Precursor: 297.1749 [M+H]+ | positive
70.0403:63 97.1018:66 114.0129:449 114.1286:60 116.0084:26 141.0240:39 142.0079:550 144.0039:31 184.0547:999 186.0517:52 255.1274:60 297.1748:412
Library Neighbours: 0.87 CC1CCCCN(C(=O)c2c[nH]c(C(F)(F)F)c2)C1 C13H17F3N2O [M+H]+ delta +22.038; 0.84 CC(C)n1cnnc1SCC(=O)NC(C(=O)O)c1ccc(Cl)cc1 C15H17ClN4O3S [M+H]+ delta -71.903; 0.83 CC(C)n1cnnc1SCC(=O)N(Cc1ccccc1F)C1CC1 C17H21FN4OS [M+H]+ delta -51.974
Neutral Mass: 296.1671
Formula: C14H24N4OS
Precursor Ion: C14H25N4OS+
Smiles: CC(C)n1cnnc1SCC(=O)NCC1CCCCC1
Instrument: Bruker timsTOF Pro 2
Collision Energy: 20/40/60 eV combined
Ccs: 177.6
